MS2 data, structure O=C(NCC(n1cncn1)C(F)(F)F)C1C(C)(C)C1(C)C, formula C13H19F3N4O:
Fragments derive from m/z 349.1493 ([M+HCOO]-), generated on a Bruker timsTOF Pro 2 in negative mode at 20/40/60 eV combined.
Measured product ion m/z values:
[303.1442, 100.0] [C13H18F3N4O-]
[130.0220, 62.4] [C4H2F2N3-]
[83.0042, 14.9]
[103.0105, 11.5]
[150.0283, 10.1] [C4H3F3N3-]
[243.1248, 9.2] [C13H15N4O-]
[160.0328, 8.6]
[263.1309, 8.3] [C13H16FN4O-]
[110.0150, 4.0] [C4HFN3-]
[140.0264, 2.8]
CCS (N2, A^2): 173.7
